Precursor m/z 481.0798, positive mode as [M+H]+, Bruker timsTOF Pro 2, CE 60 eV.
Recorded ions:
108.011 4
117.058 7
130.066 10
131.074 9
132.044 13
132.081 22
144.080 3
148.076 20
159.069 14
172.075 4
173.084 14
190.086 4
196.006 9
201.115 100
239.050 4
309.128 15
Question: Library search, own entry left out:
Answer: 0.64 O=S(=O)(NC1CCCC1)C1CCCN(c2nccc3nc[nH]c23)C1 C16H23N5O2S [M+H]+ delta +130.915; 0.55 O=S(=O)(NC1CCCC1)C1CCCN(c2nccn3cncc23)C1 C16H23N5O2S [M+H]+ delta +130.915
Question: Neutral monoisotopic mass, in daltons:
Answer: 480.0718
Question: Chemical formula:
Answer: C21H25BrN2O4S
Question: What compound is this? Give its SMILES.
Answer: CN(C)S(=O)(=O)c1ccc2c(c1)CCCN2C(=O)CCCOc1ccc(Br)cc1
